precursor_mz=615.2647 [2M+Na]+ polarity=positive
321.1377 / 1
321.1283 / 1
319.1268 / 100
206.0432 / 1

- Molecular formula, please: C14H20N2O5
- Give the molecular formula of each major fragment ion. 319.1268 C14H20N2NaO5+
- Name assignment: 2-({2-[(furan-2-yl)formamido]propanamido}methyl)pentanoic acid
- Give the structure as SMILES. C(=O)(O)C(CCC)CNC(=O)C(C)NC(=O)c1ccco1
- Which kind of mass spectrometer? Bruker timsTOF Pro 2
- Collision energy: 40 eV
- CCS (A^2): 240.1
